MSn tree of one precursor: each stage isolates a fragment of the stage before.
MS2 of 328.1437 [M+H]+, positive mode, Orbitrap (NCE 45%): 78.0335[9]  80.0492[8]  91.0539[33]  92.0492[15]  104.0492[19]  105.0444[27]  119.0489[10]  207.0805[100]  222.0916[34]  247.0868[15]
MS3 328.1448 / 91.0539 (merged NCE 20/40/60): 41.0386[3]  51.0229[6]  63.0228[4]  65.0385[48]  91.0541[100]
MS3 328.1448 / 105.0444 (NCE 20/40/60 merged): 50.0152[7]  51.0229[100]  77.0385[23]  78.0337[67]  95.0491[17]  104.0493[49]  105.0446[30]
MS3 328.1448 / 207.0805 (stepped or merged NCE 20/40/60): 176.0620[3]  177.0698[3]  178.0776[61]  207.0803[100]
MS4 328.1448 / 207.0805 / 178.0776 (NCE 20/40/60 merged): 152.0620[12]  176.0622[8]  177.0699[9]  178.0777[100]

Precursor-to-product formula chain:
C21H18N3O+, minus C14H11N3O gives C7H7+
C21H18N3O+, minus C15H13NO gives C6H5N2+
C21H18N3O+, minus C6H7N3 gives C15H11O+, minus CHO gives C14H10+
formula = C21H17N3O
smiles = c1ccc(C2=NN3C(C2)c2ccccc2OC3c2cccnc2)cc1
